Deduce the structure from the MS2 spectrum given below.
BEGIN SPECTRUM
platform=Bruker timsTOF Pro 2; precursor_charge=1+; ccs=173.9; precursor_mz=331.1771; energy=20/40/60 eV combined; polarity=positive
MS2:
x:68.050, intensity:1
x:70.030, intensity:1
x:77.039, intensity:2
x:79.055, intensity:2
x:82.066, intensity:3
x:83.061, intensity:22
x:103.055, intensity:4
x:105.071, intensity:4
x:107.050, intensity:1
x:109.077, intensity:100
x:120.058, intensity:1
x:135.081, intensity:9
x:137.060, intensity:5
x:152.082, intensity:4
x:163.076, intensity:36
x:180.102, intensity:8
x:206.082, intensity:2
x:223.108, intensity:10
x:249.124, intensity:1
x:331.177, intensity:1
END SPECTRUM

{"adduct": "[M+H]+", "fragments": "223.108 C11H15N2O3+, 180.102 C10H14NO2+, 163.076 C10H11O2+, 152.082 C7H10N3O+, 137.060 C8H9O2+, 135.081 C9H11O+, 109.077 C6H9N2+, 83.061 C4H7N2+", "formula": "C17H22N4O3", "smiles": "c1nn(C)cc1C(C)NC(=O)NC1COc2cc(OC)ccc2C1"}
